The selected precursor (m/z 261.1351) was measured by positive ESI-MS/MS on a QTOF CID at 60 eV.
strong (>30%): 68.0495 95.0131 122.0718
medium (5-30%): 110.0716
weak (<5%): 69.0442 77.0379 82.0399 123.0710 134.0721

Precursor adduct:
[M+H]+
Neutral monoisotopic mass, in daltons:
260.1273
Precursor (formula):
C13H17N4O2+
m/z 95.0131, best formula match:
C5H3O2+
Proposed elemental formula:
C13H16N4O2
Present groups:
amide; furan
Structure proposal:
Cn1c(CNC(=O)c2ccco2)nnc1C1CCC1
